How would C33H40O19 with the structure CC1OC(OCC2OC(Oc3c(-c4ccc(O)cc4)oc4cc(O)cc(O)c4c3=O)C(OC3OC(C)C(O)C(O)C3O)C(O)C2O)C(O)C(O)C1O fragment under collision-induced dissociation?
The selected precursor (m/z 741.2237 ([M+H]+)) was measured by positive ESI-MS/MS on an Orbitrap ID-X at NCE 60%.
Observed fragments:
m/z & 相対強度 & 帰属 \\
287.055 & 100 & C15H11O6+ \\
85.028 & 15 & C4H5O2+ \\
71.049 & 13 & C4H7O+ \\
83.049 & 3 & C5H7O+ \\
57.033 & 3 & C3H5O+ \\
153.018 & 2 & C7H5O4+ \\
61.028 & 2 & C2H5O2+ \\
